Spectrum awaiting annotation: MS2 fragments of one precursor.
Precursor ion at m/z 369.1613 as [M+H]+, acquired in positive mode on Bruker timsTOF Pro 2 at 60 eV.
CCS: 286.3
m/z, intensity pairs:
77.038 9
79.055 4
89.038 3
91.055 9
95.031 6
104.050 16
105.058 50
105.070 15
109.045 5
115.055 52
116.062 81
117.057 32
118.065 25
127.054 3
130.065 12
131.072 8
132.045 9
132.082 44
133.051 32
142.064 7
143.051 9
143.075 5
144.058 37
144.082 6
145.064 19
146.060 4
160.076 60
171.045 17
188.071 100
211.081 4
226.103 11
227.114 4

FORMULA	C21H21FN2O3
SMILES	O=C1CCCc2cc(C(=O)N3CCOC(c4ccc(F)cc4)C3)ccc2N1
